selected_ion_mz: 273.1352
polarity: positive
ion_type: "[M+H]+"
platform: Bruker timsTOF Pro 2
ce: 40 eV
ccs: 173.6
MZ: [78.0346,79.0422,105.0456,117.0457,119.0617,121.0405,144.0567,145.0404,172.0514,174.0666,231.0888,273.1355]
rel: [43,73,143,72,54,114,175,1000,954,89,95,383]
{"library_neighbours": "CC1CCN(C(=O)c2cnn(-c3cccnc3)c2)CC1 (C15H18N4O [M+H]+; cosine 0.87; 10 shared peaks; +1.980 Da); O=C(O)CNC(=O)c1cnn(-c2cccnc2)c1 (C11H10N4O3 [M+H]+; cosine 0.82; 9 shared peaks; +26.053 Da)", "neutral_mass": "272.1273", "candidate_formulas": "C6H18ClFN8O (+1.1 ppm), C14H16N4O2 (+2.2 ppm), C13H20O6 (+7.1 ppm), C11H22F2O3S (+7.9 ppm), C9H22FN2O4P (-8.1 ppm); 19 CHNOPSFCl formulas within 10 ppm", "formula": "C14H16N4O2", "precursor_ion": "C14H17N4O2+", "smiles": "CC1COCCN1C(=O)c1cnn(-c2cccnc2)c1"}
